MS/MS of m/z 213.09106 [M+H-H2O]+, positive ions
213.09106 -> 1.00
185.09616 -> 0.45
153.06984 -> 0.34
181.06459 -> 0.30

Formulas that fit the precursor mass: C14H14O3 (+0.2 ppm), C5H16FN4O3P (-0.2 ppm), C6H16ClFN4O2 (-1.0 ppm), C9H17F3OS (-3.8 ppm), C8H15N4O2P (+4.7 ppm); 9 CHNOPSFCl formulas within 5 ppm
Elemental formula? C14H14O3
Candidate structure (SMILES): COC1=CC(=O)OC(C=Cc2ccccc2)C1
Name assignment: Kawain
Which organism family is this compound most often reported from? Piperaceae
Which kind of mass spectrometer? Orbitrap ID-X
Energy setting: 20% (normalized)
